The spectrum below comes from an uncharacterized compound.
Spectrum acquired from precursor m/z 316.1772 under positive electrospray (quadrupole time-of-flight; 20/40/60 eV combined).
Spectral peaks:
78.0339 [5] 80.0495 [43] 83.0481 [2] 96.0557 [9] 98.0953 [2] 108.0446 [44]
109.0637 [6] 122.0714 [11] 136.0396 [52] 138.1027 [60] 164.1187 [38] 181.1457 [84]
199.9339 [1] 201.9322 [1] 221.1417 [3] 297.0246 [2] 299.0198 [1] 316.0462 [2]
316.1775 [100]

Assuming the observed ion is [M+H]+, M is 316.1772 - 1.0073 = 315.1699 Da.
Mass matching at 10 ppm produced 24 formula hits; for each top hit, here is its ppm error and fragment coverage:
C16H21N5O2 +1.3 ppm, 99%
C13H22FN5O3 -2.4 ppm, 99%
C11H22ClN9 +4.0 ppm, 99%
C14H26N3O3P -4.0 ppm, 99%
Equally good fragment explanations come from C16H21N5O2 and C11H22ClN9. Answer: C16H21N5O2, with +1.3 ppm error and RDBE 9.
Annotated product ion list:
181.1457 C9H17N4+, loss of C7H5NO2
164.1187 C9H14N3+, loss of C7H8N2O2
138.1027 C7H12N3+, loss of C9H10N2O2
136.0396 C7H6NO2+, loss of C9H16N4
122.0714 C6H8N3+, loss of C10H14N2O2
108.0446 C6H6NO+, loss of C10H16N4O
96.0557 C4H6N3+, loss of C12H16N2O2
80.0495 C5H6N+, loss of C11H16N4O2
78.0339 C5H4N+, loss of C11H18N4O2
Fragment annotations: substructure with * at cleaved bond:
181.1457 *NC(C)c1nnc2n1CCCCC2
164.1187 *C(C)c1nnc2n1CCCCC2
138.1027 *c1nnc2n1CCCCC2
136.0396 *C(=O)Cn1ccccc1=O
Solution: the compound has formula C16H21N5O2 and SMILES c12nnc(C(C)NC(=O)Cn3ccccc3=O)n1CCCCC2.
